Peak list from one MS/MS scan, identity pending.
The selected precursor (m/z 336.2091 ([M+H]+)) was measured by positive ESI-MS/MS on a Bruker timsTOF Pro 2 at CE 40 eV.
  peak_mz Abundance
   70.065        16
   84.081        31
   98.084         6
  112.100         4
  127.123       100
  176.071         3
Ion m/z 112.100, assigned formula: C6H12N2+
Formula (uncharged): C18H26FN3O2
Ring/double-bond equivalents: 7
Groups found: amide, tertiary amine, benzene ring, piperazine, morpholine, aryl fluoride
Assigned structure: CC(C(=O)N1CCOC(c2cccc(F)c2)C1)N1CCN(C)CC1
